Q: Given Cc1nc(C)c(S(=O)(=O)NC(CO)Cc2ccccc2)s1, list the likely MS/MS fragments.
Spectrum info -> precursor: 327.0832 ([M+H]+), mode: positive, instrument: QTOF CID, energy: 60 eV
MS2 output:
193.0107:0.48, 128.0161:0.04, 117.0698:0.03, 115.0259:0.04, 113.0295:1.00, 112.0223:0.23, 105.0710:0.03, 103.0541:0.05, 91.0544:0.41, 73.0108:0.08, 72.0029:0.49, 70.9953:0.71
Collision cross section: 167.0
